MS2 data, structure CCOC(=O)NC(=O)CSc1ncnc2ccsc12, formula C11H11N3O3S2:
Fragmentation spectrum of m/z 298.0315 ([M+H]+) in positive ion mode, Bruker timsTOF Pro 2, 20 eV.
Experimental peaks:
168.989 ... 100, 208.984 ... 99, 298.032 ... 74, 251.990 ... 64, 180.989 ... 40, 102.019 ... 31, 170.985 ... 10, 210.980 ... 10, 130.050 ... 8, 253.986 ... 7, 226.011 ... 5, 182.985 ... 4, 226.995 ... 4, 183.004 ... 2, 197.020 ... 2
